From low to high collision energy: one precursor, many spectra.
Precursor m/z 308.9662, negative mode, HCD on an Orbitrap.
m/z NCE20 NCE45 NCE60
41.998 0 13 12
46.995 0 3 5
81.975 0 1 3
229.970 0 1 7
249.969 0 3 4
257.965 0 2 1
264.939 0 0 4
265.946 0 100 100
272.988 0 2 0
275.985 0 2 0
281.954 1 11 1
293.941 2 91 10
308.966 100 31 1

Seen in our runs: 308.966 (C13H7Cl2N2OS-) tops the low-energy scan, 265.946 (C11H4Cl2N2S-) tops the high-energy scan.
Which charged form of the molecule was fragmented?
[M-H]-
Give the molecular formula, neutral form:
C13H8Cl2N2OS
Molecular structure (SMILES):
CSc1cc(-c2ccc(Cl)cc2Cl)[nH]c(=O)c1C#N
